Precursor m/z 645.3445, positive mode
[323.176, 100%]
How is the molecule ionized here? [2M+H]+. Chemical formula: C20H22N2O2. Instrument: Bruker timsTOF Pro 2. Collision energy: 20 eV. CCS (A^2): 252.7.
